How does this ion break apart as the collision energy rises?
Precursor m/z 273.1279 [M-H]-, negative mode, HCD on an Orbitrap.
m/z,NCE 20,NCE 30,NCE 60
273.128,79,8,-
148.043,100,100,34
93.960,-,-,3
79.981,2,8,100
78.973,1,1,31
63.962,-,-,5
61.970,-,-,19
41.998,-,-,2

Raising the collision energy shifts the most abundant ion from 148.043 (C5H10NO2S-) to 79.981 (H2NO2S-).
Assigned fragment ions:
148.043 C5H10NO2S-, 79.981 H2NO2S-, 78.973 HNO2S-, 61.970 NOS-
What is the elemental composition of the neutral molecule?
C12H22N2O3S
Candidate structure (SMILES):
O=C(NCC1CCCC1)NS(=O)(=O)C1CCCC1
